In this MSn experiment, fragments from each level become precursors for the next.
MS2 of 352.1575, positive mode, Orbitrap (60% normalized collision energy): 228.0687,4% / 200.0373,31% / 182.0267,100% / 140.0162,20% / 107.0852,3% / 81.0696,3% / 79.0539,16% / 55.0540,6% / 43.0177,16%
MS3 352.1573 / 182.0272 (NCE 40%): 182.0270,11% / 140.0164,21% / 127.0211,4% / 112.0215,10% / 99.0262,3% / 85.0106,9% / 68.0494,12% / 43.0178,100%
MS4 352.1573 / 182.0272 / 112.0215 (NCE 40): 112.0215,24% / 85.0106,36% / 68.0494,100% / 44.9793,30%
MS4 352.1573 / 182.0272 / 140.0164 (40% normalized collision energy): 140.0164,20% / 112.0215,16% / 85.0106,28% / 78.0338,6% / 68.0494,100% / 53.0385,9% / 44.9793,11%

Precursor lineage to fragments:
C18H26NO4S+, minus C10H18O2 gives C8H8NO2S+, minus C2H2O gives C6H6NOS+
Q: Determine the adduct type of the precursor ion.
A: [M+H]+
Q: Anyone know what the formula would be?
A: C18H25NO4S
Q: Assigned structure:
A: CCOC(=O)c1c(NC(=O)CCC2CCCC2)sc(C(C)=O)c1C
Q: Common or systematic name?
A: ethyl 5-acetyl-2-[(3-cyclopentylpropanoyl)amino]-4-methyl-3-thiophenecarboxylate
